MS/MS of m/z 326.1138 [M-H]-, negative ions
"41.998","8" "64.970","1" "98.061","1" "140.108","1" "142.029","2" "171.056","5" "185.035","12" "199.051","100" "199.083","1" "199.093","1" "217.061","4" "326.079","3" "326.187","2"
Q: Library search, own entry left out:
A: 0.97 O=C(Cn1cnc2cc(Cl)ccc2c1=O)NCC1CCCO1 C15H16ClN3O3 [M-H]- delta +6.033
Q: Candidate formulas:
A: C12H17F4N3O3 (+1.4 ppm), C9H18F5N3O4 (-2.1 ppm), C17H17N3O4 (-2.5 ppm), C10H17N9O2S (-4.6 ppm), C10H22N3O7P (+4.7 ppm); 26 CHNOPSFCl formulas within 5 ppm
Q: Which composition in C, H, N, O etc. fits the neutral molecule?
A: C17H17N3O4
Q: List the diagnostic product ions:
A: 41.998 = cyanate
Q: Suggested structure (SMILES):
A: O=C(Cn1cnc2c(oc3ccccc32)c1=O)NC1CCOCC1
Q: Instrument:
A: Orbitrap ID-X
Q: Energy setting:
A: NCE 30
